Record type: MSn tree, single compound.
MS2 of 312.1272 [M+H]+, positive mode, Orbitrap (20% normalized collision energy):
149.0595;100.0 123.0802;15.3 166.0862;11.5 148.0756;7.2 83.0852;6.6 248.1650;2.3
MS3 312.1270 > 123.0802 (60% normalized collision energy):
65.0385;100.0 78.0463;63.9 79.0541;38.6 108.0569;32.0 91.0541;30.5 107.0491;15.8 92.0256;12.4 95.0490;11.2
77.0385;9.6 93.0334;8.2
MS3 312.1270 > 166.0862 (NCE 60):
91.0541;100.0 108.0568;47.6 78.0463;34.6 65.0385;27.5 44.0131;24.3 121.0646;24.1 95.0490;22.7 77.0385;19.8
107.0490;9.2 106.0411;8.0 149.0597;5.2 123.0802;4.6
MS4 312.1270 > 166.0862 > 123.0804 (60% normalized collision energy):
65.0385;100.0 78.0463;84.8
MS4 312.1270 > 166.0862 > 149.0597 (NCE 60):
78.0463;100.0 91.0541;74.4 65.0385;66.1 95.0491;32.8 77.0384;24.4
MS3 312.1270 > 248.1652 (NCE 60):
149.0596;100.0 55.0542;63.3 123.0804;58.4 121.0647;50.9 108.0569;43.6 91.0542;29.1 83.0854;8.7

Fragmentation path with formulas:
C15H22NO4S+ -(C7H11NO3S)-> C8H11O+
C15H22NO4S+ -(C6H10O2S)-> C9H12NO2+ -(CHNO)-> C8H11O+
C15H22NO4S+ -(C6H10O2S)-> C9H12NO2+ -(H3N)-> C9H9O2+
1. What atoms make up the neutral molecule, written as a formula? C15H21NO4S
2. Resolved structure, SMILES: COc1ccc(C(=O)NS(=O)(=O)C2CCCCC2)c(C)c1
